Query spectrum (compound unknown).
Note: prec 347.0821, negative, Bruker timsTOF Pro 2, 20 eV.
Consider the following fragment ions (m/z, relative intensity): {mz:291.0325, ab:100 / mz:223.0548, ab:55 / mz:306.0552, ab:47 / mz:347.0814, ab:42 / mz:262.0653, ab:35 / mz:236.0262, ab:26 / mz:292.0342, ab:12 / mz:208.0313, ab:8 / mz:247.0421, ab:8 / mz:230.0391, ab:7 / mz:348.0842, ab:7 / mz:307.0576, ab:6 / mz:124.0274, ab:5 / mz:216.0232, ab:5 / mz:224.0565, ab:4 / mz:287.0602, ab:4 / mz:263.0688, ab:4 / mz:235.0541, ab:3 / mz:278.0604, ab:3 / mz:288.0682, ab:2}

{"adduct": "[M-H]-", "formula": "C15H16N4O4S", "rdbe": "10", "smiles": "n1c(COC)nc(OC)c2c(C)c(C(=O)Nc3conc3C)sc12"}
